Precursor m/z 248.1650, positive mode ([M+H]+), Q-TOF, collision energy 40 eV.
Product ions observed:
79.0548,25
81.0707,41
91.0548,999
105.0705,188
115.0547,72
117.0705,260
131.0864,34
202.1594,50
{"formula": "C15H21NO2", "smiles": "c1ccc(C2(C)CCCN(C(C)C(=O)O)C2)cc1"}
